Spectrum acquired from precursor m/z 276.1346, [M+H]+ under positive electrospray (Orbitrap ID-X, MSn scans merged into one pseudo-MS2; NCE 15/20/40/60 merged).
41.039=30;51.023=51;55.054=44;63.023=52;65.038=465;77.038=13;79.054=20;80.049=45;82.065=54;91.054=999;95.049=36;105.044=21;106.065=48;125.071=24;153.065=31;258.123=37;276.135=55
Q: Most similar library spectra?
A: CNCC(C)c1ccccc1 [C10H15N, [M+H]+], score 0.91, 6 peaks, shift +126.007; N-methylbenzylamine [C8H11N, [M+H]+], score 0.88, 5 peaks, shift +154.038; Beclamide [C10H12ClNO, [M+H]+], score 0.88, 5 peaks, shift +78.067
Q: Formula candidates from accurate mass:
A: C14H17N3O3 (+1.2 ppm), C9H20F3N3OS (-2.2 ppm), C11H18FN3O4 (-2.9 ppm), C11H21ClF3NO (+3.4 ppm), C10H21F3NO2P (+4.1 ppm); 10 CHNOPSFCl formulas within 5 ppm
Q: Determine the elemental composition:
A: C14H17N3O3
Q: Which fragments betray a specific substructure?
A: 91.054 = benzyl/tropylium
Q: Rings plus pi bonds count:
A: 8
Q: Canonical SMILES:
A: C1(C(N)=O)CCC2CN1C(=O)N2OCc1ccccc1
